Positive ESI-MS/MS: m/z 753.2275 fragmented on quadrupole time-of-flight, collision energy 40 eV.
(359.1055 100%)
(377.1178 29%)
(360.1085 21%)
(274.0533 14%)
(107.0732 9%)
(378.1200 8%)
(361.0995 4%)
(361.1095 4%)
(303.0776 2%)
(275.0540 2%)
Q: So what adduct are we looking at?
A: [2M+H]+
Q: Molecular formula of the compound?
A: C18H20N2O5S
Q: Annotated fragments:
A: 274.0533 C14H12NO3S+, 107.0732 C7H9N+
Q: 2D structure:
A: Cc1cccc(NS(=O)(=O)c2cccc(C(=O)NCC(C)C(=O)O)c2)c1
Q: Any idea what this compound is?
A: 2-methyl-3-({3-[(3-methylphenyl)sulfamoyl]phenyl}formamido)propanoic acid
